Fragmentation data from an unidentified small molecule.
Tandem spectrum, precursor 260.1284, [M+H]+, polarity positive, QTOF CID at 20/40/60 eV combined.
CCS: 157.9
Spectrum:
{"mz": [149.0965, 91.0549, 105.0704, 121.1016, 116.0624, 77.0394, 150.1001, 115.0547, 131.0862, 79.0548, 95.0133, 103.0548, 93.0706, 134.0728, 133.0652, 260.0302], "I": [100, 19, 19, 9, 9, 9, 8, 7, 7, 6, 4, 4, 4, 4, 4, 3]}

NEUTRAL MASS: 259.1208
PRECURSOR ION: C15H18NO3+
FRAGMENTS: 149.0965 C10H13O+; 131.0862 C10H11+; 121.1016 C9H13+; 116.0624 C9H8+; 115.0547 C9H7+; 105.0704 C8H9+; 91.0549 C7H7+; 77.0394 C6H5+
DIAGNOSTIC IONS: 91.0549 = benzyl/tropylium, 77.0394 = phenyl
FORMULA: C15H17NO3
RDBE: 8
GROUPS: amide, phenol, benzene ring, furan
SMILES: Cc1cc(CCNC(=O)c2ccco2)cc(C)c1O
